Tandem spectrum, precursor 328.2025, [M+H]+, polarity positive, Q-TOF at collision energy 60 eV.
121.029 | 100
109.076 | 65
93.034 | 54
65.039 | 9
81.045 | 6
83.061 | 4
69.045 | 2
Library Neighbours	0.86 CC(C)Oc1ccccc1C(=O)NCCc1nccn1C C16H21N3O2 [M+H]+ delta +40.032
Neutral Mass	327.1947
Formula	C19H25N3O2
Fragments	121.029 C7H5O2+, 109.076 C6H9N2+, 93.034 C6H5O+, 83.061 C4H7N2+, 81.045 C4H5N2+, 65.039 C5H5+
Smiles	c1(C(C)NC(=O)c2ccc(OC3CCCCC3)cc2)nccn1C
